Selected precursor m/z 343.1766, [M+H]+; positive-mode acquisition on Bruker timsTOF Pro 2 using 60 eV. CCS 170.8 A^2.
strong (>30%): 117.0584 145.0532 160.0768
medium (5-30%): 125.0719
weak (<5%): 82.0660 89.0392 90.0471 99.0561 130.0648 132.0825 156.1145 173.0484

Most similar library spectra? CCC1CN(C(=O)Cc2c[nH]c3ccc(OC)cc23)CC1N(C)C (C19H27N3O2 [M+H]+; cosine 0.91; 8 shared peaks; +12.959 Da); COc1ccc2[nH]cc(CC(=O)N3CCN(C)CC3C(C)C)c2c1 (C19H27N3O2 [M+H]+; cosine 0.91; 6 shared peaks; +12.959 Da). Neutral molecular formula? C18H22N4O3. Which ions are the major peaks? 160.0768 C10H10NO+, 125.0719 C6H9N2O+, 117.0584 C8H7N+, 82.0660 C5H8N+. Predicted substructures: amide, methoxy, urea, benzene ring, indole, piperidine. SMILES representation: COc1ccc2[nH]cc(CC(=O)N3CCC4C(C3)NC(=O)N4C)c2c1. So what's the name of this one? (3aR,7aS)-5-[2-(5-methoxy-1H-indol-3-yl)acetyl]-1-methyl-octahydro-1H-imidazo[4,5-c]pyridin-2-one.
